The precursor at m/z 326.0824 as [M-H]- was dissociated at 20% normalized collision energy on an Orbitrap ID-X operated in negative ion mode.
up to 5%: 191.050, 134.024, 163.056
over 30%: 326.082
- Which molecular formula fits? C18H14FNO4
- Major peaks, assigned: 134.024 C7H4NO2-
- What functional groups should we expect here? lactam, ketone, phenol, benzene ring, aryl fluoride
- Proposed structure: CC(=O)C1=C(O)C(=O)N(c2ccc(O)cc2)C1c1cccc(F)c1
